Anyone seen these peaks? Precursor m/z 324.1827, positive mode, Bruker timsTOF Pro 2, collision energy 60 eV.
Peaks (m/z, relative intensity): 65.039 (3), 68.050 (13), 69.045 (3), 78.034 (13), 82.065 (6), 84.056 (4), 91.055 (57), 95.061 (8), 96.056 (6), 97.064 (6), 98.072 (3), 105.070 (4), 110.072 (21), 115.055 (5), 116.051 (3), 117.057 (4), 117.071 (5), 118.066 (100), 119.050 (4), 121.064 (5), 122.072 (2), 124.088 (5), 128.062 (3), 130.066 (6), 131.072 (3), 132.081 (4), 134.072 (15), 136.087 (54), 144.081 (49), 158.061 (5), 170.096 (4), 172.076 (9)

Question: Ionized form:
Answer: [M+H]+
Question: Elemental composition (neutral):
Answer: C18H21N5O
Question: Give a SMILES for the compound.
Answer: n12nc(C)nc1CCC(NCc1cc(-c3ccc(C)cc3)no1)C2
